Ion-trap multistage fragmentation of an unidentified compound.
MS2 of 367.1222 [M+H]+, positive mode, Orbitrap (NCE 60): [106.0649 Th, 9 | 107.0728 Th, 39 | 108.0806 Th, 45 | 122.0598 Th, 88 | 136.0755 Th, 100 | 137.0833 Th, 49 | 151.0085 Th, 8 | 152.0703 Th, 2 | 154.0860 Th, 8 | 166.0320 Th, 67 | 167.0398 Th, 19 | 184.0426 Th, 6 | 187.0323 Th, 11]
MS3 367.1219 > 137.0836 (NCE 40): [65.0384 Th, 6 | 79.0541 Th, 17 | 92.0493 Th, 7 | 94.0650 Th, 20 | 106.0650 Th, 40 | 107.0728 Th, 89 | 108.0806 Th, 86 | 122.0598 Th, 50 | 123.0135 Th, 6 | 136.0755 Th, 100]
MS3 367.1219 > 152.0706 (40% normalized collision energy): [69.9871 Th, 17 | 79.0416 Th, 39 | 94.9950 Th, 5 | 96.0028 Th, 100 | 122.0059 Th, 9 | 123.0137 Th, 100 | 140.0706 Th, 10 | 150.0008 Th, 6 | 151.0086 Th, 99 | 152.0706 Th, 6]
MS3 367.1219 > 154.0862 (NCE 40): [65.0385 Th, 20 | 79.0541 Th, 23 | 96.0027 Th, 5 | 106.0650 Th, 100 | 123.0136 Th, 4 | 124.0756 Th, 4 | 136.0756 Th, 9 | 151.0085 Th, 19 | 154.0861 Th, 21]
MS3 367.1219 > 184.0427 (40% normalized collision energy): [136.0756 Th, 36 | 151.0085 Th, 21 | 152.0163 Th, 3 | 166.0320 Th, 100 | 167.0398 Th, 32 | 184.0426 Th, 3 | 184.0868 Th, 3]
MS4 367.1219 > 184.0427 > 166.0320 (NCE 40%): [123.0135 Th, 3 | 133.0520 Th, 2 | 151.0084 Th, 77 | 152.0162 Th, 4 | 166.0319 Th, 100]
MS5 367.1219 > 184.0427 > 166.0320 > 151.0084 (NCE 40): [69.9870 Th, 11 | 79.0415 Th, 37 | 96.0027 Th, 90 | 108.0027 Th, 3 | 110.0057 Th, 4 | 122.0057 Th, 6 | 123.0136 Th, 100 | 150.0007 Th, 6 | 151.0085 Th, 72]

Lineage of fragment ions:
C19H19N4O2S+ -(C11H8N3OS)-> C8H11NO+
C19H19N4O2S+ -(C11H9N3)-> C8H10NO2S+ -(H2O)-> C8H8NOS+ -(CH3)-> C7H5NOS+
1. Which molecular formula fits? C19H18N4O2S
2. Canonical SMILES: COc1ccnc(C[S+]([O-])c2nc3ccc(-n4cccc4)cc3[nH]2)c1C
